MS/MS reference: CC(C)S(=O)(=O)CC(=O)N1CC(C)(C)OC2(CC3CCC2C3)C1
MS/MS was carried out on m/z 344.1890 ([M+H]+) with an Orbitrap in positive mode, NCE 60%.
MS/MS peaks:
strong (>30%): 79.054 [C6H7+]
medium (5-30%): 72.081 [C4H10N+] 84.081 [C5H10N+] 91.054 [C7H7+] 105.070 [C8H9+] 107.085 [C8H11+] 114.091 [C6H12NO+] 150.128 [C10H16N+] 178.159 [C12H20N+]
weak (<5%): 55.054 [C4H7+] 66.046 [C5H6+] 67.054 [C5H7+] 70.065 [C4H8N+] 81.070 [C6H9+] 94.065 [C6H8N+] 148.112 [C10H14N+]
